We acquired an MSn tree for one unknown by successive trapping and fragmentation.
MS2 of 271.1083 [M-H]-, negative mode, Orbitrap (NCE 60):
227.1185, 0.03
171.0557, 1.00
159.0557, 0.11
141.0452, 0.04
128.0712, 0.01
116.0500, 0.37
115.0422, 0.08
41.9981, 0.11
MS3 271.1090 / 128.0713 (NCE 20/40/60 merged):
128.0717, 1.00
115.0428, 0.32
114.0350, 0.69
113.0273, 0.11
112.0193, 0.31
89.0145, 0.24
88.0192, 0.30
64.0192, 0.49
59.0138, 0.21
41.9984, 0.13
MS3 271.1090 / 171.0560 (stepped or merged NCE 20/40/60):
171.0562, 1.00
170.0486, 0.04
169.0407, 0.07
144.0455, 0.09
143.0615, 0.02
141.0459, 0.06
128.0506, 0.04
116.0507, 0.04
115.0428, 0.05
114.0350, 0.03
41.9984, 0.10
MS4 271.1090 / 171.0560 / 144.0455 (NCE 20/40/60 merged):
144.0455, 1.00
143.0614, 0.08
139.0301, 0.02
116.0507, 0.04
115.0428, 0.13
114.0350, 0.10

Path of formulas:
C15H15N2O3-, minus C9H5NO gives C6H10NO2-
C15H15N2O3-, minus C5H8O2 gives C10H7N2O-, minus CHN gives C9H6NO-
Question: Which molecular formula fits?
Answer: C15H16N2O3
Question: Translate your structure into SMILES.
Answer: O=C(O)CC1CCCN1C(=O)c1ccc2cc[nH]c2c1
